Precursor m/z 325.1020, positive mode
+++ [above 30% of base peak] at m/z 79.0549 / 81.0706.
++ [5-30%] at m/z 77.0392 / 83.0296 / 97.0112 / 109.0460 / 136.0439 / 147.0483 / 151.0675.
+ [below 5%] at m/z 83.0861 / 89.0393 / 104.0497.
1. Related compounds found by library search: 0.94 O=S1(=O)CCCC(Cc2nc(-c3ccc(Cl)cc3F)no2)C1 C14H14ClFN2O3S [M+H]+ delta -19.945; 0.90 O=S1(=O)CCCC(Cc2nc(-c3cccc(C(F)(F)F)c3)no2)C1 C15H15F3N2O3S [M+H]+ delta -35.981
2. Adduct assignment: [M+H]+
3. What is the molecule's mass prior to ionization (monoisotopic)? 324.0944
4. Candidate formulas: C15H17FN2O3S (+1.0 ppm), C26H12 (+2.5 ppm), C18H13F5 (+3.0 ppm), C10H18ClFN6OS (+3.7 ppm); 73 CHNOPSFCl formulas within 10 ppm
5. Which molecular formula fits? C15H17FN2O3S
6. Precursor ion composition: C15H18FN2O3S+
7. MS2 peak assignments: 151.0675 C8H8FN2+; 147.0483 C6H11O2S+; 109.0460 C7H6F+; 83.0861 C6H11+; 81.0706 C6H9+
8. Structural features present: sulfone; benzene ring; aryl fluoride
9. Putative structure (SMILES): Cc1ccc(F)c(-c2noc(CC3CCCS(=O)(=O)C3)n2)c1
10. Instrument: Bruker timsTOF Pro 2
11. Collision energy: 60 eV
12. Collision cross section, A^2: 169.3
